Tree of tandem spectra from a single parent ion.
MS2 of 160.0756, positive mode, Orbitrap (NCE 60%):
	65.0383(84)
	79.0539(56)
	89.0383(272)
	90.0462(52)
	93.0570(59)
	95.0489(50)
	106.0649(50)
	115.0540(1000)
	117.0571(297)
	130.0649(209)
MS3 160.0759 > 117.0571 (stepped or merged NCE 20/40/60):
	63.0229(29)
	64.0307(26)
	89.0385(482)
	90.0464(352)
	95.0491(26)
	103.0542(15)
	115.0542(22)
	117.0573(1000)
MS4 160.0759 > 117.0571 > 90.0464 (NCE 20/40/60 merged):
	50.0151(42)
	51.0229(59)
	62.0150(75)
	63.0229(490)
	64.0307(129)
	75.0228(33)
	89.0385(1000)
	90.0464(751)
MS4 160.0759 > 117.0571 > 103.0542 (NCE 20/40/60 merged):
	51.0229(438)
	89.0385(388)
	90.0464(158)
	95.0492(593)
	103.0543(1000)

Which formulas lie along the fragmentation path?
C10H10NO+ -(C2H3O)-> C8H7N+ -(CHN)-> C7H6+
C10H10NO+ -(C2H3O)-> C8H7N+ -(N)-> C8H7+
ADDUCT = [M+H]+
FORMULA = C10H9NO
SMILES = Nc1cccc(-c2ccco2)c1
NAME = 3-(furan-2-yl)aniline
